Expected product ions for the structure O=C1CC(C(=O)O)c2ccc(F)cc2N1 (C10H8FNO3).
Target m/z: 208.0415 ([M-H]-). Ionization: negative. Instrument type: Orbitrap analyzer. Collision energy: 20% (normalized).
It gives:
strong (>30%): 162.0355 [C9H5FNO-] 164.0512 [C9H7FNO-]
medium (5-30%): 146.0406 [C9H5FN-] 150.0355 [C8H5FNO-]
weak (<5%): 178.0305 [C9H5FNO2-]
